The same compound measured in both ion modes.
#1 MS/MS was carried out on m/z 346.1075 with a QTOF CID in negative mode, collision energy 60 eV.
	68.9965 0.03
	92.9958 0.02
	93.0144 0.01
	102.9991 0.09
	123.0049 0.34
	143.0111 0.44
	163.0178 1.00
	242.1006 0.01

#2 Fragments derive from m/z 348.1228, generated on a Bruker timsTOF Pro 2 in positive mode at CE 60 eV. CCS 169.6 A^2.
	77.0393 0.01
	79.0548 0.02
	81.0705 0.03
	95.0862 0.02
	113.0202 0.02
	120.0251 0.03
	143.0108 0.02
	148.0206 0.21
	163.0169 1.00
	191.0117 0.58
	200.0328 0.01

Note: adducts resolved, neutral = 347.1148 from 346.1075 as [M-H]-, 347.1155 from 348.1228 as [M+H]+.
1. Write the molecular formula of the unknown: C16H17F4NO3
2. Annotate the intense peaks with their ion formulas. from the [M-H]- precursor, 163.0178 C7H3F4-, 143.0111 C7H2F3-, 123.0049 C7HF2-
3. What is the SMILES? O=C(O)CC1CCCN(C(=O)c2ccc(F)cc2C(F)(F)F)CC1
